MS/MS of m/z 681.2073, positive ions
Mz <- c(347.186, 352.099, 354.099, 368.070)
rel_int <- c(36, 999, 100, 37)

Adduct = [2M+Na]+
Formula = C18H19NO3S
Instrument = Bruker timsTOF Pro 2
Collision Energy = 20 eV
Ccs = 249.5
